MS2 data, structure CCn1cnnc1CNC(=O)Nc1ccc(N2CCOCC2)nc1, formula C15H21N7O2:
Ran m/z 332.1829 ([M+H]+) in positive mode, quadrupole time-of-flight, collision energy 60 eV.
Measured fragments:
162.067; 100 [C8H8N3O+] | 119.024; 77 [C6H3N2O+] | 98.072; 35 [C4H8N3+] | 110.071; 23 [C5H8N3+] | 160.051; 22 [C8H6N3O+] | 70.040; 21 [C2H4N3+] | 135.056; 19 [C7H7N2O+] | 91.030; 13 [C5H3N2+] | 136.052; 12 [C6H6N3O+] | 206.093; 11 [C10H12N3O2+] | 107.061; 7 [C6H7N2+] | 82.040; 7 [C3H4N3+]
